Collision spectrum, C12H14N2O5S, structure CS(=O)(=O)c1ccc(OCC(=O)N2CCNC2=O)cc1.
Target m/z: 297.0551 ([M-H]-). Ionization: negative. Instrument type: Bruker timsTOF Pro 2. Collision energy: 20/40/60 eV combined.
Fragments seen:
STRONG [over 30%]:
155.990 171.012
MEDIUM [5 to 30%]:
92.028 92.030 108.019 155.987
